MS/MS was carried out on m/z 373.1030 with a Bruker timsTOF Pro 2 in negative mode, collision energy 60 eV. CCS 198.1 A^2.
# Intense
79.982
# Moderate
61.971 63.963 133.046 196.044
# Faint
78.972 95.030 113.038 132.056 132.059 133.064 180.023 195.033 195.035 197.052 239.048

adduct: [M-H]-
formula: C19H19FN2O3S
smiles: NS(=O)(=O)c1cc(C(=O)NC2CCc3cc(F)ccc32)cc2c1CCC2
